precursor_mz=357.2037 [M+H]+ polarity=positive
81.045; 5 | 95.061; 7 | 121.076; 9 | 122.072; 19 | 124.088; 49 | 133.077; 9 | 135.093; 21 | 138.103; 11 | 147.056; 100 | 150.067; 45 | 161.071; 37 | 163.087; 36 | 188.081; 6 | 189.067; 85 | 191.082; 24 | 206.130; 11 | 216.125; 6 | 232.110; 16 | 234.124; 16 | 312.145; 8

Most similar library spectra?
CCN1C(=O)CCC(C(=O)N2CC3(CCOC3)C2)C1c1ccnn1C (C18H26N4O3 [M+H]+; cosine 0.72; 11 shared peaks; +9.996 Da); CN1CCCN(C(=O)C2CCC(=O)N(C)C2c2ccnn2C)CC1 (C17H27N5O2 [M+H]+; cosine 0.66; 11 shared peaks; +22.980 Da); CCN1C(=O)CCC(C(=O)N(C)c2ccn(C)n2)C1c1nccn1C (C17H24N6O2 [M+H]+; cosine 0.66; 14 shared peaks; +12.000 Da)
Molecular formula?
C18H24N6O2
Which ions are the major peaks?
191.082 C10H11N2O2+; 189.067 C10H9N2O2+; 163.087 C9H11N2O+; 161.071 C9H9N2O+; 150.067 C7H8N3O+; 147.056 C8H7N2O+; 135.093 C8H11N2+; 124.088 C6H10N3+
What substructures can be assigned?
amide, lactam, imidazole, pyrazole
Top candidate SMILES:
c1ncn2c1CN(C(=O)C1CCC(=O)N(CC)C1c1ccnn1C)CC2
MS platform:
Bruker timsTOF Pro 2
Collision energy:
40 eV
CCS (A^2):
183.5
